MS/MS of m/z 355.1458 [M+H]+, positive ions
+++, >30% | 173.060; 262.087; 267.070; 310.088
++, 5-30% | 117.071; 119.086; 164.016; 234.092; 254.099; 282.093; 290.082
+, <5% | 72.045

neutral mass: 354.1380
formula: C20H19FN2O3
neutral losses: C2H7N (dimethylamine or ethylamine) to 310.088
smiles: Fc1ccc(C(=O)N(C)C)cc1NC(=O)c1oc2c(C)cccc2c1C
name: N-[5-(dimethylcarbamoyl)-2-fluorophenyl]-3,7-dimethyl-1-benzofuran-2-carboxamide
instrument: Bruker timsTOF Pro 2
collision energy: 40 eV
ccs: 190.1
